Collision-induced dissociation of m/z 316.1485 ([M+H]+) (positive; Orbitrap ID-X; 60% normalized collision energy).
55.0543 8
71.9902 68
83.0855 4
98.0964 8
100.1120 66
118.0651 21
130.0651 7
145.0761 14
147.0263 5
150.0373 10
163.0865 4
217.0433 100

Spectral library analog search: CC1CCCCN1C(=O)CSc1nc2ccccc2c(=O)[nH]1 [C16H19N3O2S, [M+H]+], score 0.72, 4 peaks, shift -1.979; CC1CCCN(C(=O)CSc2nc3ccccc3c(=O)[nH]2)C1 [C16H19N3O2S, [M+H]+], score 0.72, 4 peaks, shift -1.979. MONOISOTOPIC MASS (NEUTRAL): 315.1405. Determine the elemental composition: C17H21N3OS. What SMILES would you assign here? Cc1ccc(-c2nsc(C(=O)N3CCCC(C)C3)c2N)cc1.
